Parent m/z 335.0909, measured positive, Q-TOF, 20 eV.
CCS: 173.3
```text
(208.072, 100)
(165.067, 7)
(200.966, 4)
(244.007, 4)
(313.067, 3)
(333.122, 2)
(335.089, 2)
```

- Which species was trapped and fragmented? [M+H]+
- Neutral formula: C15H15ClN4O3
- Formula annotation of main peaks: 208.072 C9H10N3O3+, 165.067 C8H9N2O2+
- SMILES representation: c1(C2CCN(C(=O)Nc3ccccc3Cl)C2)cc(=O)[nH]c(=O)[nH]1
